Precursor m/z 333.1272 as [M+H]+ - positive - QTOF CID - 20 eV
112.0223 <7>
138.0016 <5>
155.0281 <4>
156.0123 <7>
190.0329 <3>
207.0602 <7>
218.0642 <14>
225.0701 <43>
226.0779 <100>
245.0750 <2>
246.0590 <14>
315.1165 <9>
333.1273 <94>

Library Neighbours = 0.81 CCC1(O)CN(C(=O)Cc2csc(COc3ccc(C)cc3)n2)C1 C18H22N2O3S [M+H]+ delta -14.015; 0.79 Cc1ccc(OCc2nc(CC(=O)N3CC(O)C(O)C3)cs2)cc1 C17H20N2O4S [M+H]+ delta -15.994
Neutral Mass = 332.1195
Formula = C17H20N2O3S
Fragments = 315.1165 C17H19N2O2S+, 246.0590 C13H12NO2S+, 226.0779 C10H14N2O2S+, 225.0701 C10H13N2O2S+, 218.0642 C12H12NOS+
Neutral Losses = H2O (water) to 315.1165
Smiles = Cc1ccc(OCc2nc(CC(=O)NC3CC(O)C3)cs2)cc1
